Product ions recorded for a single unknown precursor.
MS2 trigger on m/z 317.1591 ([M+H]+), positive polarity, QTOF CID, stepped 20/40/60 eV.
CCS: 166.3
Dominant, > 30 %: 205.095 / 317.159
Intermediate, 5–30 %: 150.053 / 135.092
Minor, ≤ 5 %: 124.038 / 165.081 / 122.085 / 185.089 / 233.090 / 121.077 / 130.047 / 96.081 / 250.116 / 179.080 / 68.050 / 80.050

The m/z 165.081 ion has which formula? C9H10FN2+
Proposed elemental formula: C14H19F3N4O
Unsaturation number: 6
Substructure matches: amide, nitrile, pyrazole, trifluoromethyl
2D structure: Cc1nn(CC(F)(F)F)c(C)c1C(C)C(=O)NC(C)CC#N
